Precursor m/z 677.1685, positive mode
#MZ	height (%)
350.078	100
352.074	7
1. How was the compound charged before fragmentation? [2M+Na]+
2. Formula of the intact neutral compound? C13H17N3O5S
3. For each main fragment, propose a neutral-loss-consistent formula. 350.078 C13H17N3NaO5S+
4. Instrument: Bruker timsTOF Pro 2
5. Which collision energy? 20/40/60 eV combined
6. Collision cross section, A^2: 237.9
